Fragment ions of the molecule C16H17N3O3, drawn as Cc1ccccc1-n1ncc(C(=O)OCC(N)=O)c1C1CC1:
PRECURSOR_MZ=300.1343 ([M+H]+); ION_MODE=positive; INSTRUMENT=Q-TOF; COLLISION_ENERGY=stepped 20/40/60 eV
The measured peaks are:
300.1351,100 243.1137,47 225.1032,21 199.1237,7 197.1055,10 183.0907,7 182.0855,7 170.0930,4 169.0777,4 158.0938,5 157.0857,6 156.0787,4 130.0664,5 117.0580,4 91.0551,6
